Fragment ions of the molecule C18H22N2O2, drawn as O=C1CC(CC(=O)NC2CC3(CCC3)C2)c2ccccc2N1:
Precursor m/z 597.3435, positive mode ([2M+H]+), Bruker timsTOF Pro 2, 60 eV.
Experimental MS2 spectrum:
95.086 6
112.113 2
128.051 5
146.061 100
154.123 5
Collision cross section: 240.4
